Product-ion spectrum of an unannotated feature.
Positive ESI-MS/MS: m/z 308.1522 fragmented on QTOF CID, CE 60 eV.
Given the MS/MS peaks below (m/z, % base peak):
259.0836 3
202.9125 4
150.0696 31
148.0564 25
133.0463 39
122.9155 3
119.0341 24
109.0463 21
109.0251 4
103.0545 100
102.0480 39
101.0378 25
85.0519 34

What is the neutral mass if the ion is [M+H]+? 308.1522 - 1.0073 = 307.1449 Da.
Within 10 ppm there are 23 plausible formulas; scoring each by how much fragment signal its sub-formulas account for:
C14H18FN5O2 +1.5 ppm, 82%
C17H17N5O +5.3 ppm, 58%
C14H21N5OS -5.7 ppm, 65%
C16H21NO5 +9.6 ppm, 65%
Evidence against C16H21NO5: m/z 133.0463 is matched only by C9H6F+ from C14H18FN5O2.
Final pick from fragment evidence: C14H18FN5O2, at +1.5 ppm, RDBE 8.
Formulas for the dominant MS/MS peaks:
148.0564 C9H7FN+, loss of C5H12N4O2
133.0463 C9H6F+, loss of C5H13N5O2
109.0463 C7H6F+, loss of C7H13N5O2; fluorobenzyl
103.0545 C8H7+, loss of C6H12FN5O2
101.0378 C8H5+, loss of C6H14FN5O2
85.0519 C2H5N4+, loss of C12H14FNO2
The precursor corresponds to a C14H18FN5O2 species with structure Cc1nnnn1C(Cc1ccc(F)cc1)C(=O)NCCCO.
